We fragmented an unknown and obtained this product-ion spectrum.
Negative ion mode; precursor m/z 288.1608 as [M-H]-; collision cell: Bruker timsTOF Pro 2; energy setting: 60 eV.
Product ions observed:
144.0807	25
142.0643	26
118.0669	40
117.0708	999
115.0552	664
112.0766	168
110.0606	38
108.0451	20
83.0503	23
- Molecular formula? C17H23NO3
- SMILES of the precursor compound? O=C(O)C1CN(C2CCCCC2O)CC1c1ccccc1
